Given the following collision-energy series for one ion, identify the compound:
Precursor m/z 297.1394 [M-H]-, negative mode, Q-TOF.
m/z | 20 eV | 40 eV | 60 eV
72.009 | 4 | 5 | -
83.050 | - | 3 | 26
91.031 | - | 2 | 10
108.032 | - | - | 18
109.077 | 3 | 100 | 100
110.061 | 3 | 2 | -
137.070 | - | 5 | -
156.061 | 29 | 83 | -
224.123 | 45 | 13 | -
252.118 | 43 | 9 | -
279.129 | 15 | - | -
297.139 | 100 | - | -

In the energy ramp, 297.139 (C13H21N4O2S-) starts as the base peak and 109.077 (C6H9N2-) ends as it.
1. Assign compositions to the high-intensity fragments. 279.129 C13H19N4OS-; 252.118 C12H18N3OS-; 224.123 C11H18N3S-; 109.077 C6H9N2-; 108.032 C5H4N2O-; 83.050 C5H7O-
2. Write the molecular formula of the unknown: C13H22N4O2S
3. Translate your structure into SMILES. CC(C)(C)c1nsc(N2CCC(C(O)C(N)=O)CC2)n1
